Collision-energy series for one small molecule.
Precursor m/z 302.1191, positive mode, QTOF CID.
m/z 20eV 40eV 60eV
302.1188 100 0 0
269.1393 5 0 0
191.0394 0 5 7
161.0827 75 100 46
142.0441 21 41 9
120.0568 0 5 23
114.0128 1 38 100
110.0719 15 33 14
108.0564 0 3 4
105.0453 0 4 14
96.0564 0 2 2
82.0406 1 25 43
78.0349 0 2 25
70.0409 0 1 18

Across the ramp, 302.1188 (C13H16N7S+) is the base peak at the low end and 114.0128 (C3H4N3S+) at the high end.
Adduct	[M+H]+
Fragments	161.0827 C8H9N4+, 142.0441 C5H8N3S+, 114.0128 C3H4N3S+, 110.0719 C5H8N3+, 82.0406 C3H4N3+, 78.0349 C5H4N+, 70.0409 C2H4N3+
Formula	C13H15N7S
Smiles	CCn1ncnc1CSc1nnc(-c2cccnc2)n1C
